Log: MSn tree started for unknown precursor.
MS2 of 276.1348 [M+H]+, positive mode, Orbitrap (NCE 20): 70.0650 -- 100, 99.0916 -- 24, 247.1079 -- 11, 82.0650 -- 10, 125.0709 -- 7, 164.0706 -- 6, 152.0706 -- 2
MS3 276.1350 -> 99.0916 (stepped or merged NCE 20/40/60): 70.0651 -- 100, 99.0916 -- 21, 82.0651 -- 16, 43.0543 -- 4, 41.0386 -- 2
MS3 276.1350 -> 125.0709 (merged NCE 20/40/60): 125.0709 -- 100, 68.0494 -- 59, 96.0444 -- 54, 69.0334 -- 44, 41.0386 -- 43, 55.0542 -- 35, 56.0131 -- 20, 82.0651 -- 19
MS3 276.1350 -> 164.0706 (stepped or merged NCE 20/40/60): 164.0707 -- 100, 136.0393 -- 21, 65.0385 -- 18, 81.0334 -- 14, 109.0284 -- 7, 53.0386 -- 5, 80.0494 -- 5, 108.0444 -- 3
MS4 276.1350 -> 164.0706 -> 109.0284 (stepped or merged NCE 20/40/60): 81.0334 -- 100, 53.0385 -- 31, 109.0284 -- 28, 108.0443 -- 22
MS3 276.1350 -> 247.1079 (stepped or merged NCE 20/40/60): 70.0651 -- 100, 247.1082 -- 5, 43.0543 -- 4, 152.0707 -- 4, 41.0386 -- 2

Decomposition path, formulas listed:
C14H18N3O3+ -(C9H7NO3)-> C5H11N2+
C14H18N3O3+ -(C8H9NO2)-> C6H9N2O+
C14H18N3O3+ -(C5H8N2O)-> C9H10NO2+ -(C3H5N)-> C6H5O2+
C14H18N3O3+ -(CH3N)-> C13H15N2O3+
Question: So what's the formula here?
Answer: C14H17N3O3
Question: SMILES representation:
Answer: O=C(Nc1cccc2c1OCCO2)NC1C2CNCC21
